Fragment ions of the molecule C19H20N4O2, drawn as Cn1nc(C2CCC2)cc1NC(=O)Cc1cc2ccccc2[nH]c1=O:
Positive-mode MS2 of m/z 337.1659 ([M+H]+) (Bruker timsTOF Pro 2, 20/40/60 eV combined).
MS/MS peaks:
30-100%: m/z 124.0872 [C6H10N3+] / 130.0654 [C9H8N+] / 152.1185 [C8H14N3+] / 158.0605 [C10H8NO+] / 337.1664 [C19H21N4O2+]
5-30%: m/z 186.0553 [C11H8NO2+]
0-5%: m/z 103.0546 / 115.0546 / 128.0498 [C9H6N+]
